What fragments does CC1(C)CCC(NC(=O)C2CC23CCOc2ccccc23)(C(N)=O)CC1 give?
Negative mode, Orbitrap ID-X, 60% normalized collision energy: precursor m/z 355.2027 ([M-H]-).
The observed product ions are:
mass       Abund      ion
================================
41.9981    29         CNO-
93.0340    3          C6H5O-
130.0418   12         C9H6O-
131.0495   4          C9H7O-
141.0704   9          C11H9-
143.0498   6          C10H7O-
152.1073   3          C9H14NO-
157.0652   22         C11H9O-
159.0809   100        C11H11O-
169.1340   24         C9H17N2O-
182.0606   5          C12H8NO-
183.0682   2          C12H9NO-
193.1339   14         C11H17N2O-
203.1548   2          C13H19N2-
231.1494   4          C14H19N2O-
